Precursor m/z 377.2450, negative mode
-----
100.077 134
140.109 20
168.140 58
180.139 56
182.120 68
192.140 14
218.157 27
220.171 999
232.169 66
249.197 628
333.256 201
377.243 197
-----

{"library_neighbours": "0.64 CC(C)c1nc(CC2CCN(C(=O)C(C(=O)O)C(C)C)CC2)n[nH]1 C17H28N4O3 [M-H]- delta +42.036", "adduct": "[M-H]-", "candidate_formulas": "C21H40ClFS (-0.1 ppm), C21H34N2O4 (+1.1 ppm), C20H37F2O2P (+6.2 ppm), C21H35ClN4 (-7.3 ppm); 28 CHNOPSFCl formulas within 10 ppm", "formula": "C21H34N2O4", "rdbe": "6", "groups": "carboxylic acid, amide, piperidine", "smiles": "CCC(C)C(=O)N1CCCC(C(=O)N2CCC(C(=O)O)C3CCCCC32)C1", "instrument": "Bruker timsTOF Pro 2", "collision_energy": "40 eV", "ccs": "205.3"}
